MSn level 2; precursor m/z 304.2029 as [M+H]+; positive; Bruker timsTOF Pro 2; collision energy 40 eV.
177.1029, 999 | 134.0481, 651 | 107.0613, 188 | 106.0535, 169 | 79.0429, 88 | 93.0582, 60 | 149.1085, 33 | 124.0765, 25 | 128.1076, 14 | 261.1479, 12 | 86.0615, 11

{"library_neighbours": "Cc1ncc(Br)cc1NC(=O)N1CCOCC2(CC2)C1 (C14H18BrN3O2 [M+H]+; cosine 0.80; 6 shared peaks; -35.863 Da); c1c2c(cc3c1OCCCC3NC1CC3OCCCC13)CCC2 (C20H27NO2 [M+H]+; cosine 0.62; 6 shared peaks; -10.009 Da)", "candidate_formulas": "C17H25N3O2 (+3.1 ppm), C14H29N3O2S (-8.0 ppm), C10H22FN9O (+8.2 ppm), C12H23F2N7 (-8.8 ppm); 11 CHNOPSFCl formulas within 10 ppm", "formula": "C17H25N3O2", "groups": "urea, pyridine, morpholine", "smiles": "CC(C)C(NC(=O)N1CCOCC1C1CC1)c1ccncc1", "name": "3-cyclopropyl-N-[2-methyl-1-(pyridin-4-yl)propyl]morpholine-4-carboxamide"}
